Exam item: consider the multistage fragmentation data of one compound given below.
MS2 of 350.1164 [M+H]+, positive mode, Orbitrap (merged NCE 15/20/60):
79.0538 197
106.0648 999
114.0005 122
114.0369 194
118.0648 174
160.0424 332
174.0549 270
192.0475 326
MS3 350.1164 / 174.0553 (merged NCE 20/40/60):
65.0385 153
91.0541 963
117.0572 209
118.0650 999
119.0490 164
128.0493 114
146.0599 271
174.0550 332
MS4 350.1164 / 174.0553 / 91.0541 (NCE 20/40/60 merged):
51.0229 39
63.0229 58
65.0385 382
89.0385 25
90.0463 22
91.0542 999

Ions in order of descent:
C16H20N3O4S+, minus C6H12N2O2S gives C10H8NO2+, minus C3HNO2 gives C7H7+
1. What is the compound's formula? C16H19N3O4S
2. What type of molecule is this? Lactams / Beta lactams
3. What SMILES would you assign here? CC1(C)SC2C(NC(=O)C(N)c3ccccc3)C(=O)N2C1C(=O)O
4. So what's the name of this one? Ampicillin
